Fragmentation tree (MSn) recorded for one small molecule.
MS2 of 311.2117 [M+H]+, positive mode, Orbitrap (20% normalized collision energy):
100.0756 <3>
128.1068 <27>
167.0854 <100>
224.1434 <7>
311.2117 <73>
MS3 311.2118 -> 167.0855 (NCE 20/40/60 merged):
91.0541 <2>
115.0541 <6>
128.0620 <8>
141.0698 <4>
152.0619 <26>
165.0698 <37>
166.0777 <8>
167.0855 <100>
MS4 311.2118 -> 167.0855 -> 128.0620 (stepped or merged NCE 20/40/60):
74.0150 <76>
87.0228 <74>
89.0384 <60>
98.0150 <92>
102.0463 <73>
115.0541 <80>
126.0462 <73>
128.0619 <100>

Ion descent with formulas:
C20H27N2O+ -(C7H16N2O)-> C13H11+ -(C3H3)-> C10H8+
Formula	C20H26N2O
Smiles	c1(-c2ccc(CNCCCN3CCOCC3)cc2)ccccc1
